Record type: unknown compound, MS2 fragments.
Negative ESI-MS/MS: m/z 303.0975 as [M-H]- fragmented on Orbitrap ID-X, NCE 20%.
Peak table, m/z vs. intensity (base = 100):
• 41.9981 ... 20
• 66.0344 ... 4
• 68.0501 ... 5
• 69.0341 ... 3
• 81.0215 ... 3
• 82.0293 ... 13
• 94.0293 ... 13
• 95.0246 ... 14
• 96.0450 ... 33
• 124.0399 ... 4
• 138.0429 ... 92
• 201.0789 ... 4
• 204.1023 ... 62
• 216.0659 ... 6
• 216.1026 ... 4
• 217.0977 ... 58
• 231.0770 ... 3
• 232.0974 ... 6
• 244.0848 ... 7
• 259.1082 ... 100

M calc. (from [M-H]-): 303.0975 + 1.0073 = 304.1048 Da
Considering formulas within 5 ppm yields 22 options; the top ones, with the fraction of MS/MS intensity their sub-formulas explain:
C10H17ClN6O3 -1.0 ppm, 98%
C13H18F2N2O2S -3.1 ppm, 100%
C15H16N2O5 -3.8 ppm, 100%
C7H18ClFN6O4 -4.7 ppm, 81%
Coverage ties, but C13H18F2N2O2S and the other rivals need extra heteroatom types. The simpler C15H16N2O5 is right (-3.8 ppm; RDBE 9).
Breaking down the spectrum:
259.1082 C14H15N2O3-, loss of carbon dioxide (CO2)
217.0977 C12H13N2O2-, loss of C3H2O3
138.0429 C6H6N2O2-, loss of C9H9O3
96.0450 C5H6NO-, loss of C10H9NO4
95.0246 C4H3N2O-, loss of C11H12O4
94.0293 C5H4NO-, loss of C10H11NO4
41.9981 CNO-, loss of C14H15NO4; cyanate
Cleaved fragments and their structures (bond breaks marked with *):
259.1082 *C(NC(=O)Cc1cc(C)on1)c1ccc(OC)cc1
138.0429 *NC(=O)Cc1cc(C)on1
96.0450 *Cc1cc(C)on1
94.0293 *Cc1cc(C)on1
Record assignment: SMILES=c1(C)cc(CC(=O)NC(C(=O)O)c2ccc(OC)cc2)no1; formula=C15H16N2O5
Exact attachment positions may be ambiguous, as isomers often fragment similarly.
